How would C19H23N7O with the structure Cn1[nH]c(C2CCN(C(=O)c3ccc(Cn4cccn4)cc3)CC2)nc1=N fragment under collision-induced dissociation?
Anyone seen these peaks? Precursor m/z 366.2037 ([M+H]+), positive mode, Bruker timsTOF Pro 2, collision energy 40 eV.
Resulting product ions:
79.0296; I=0.05 / 91.0545; I=0.08 / 99.0667; I=0.03 / 105.0338; I=0.11 / 107.0245; I=0.03 / 125.0825; I=0.32 / 130.0657; I=0.03 / 152.0937; I=0.02 / 157.0763; I=0.35 / 180.1245; I=1.00 / 185.0713; I=0.42 / 270.1717; I=0.05
